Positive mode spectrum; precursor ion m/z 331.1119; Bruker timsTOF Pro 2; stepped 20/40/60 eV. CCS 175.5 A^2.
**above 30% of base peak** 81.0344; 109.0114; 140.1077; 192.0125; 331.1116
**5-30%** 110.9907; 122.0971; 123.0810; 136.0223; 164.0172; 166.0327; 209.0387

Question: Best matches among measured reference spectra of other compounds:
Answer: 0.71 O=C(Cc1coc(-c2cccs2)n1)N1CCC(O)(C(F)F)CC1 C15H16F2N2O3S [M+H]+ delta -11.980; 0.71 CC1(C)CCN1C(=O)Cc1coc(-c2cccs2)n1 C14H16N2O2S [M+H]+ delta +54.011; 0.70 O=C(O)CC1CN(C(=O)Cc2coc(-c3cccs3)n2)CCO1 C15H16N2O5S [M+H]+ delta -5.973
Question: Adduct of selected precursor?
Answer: [M+H]+
Question: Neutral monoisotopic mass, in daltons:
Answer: 330.1038
Question: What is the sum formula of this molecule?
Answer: C17H18N2O3S
Question: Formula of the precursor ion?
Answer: C17H19N2O3S+
Question: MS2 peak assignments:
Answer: 192.0125 C9H6NO2S+; 140.1077 C8H14NO+; 81.0344 C5H5O+
Question: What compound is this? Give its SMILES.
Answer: c1csc(-c2nc(CC(=O)NC(C)CCc3ccco3)co2)c1
